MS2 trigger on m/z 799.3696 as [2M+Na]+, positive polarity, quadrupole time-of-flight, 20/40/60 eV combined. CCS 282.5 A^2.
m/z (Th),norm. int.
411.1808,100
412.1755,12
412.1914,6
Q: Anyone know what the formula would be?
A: C23H24N4O2
Q: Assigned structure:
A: Cc1ccc(N2CCCC(NC(=O)c3ccc4nc5n(c4c3)CCC5)C2=O)cc1
